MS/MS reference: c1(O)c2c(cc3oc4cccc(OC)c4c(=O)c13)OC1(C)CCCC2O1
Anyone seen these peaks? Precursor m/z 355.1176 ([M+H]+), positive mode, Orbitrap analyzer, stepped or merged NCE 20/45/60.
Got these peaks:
297.0765 ... 999 <C17H13O5+> | 282.0528 ... 909 <C16H10O5+> | 355.1183 ... 625 <C20H19O6+>
271.0606 ... 428 <C15H11O5+> | 281.0451 ... 255 <C16H9O5+> | 256.0368 ... 149 <C14H8O5+>
285.0765 ... 111 <C16H13O5+> | 253.0498 ... 109 <C15H9O4+> | 254.0578 ... 107 <C15H10O4+>
269.0813 ... 74 <C16H13O4+> | 269.0451 ... 50 <C15H9O5+> | 228.0422 ... 35 <C13H8O4+>
226.0629 ... 32 <C14H10O3+> | 259.0604 ... 30 <C14H11O5+> | 71.0490 ... 24 <C4H7O+>
251.0705 ... 21 <C16H11O3+>
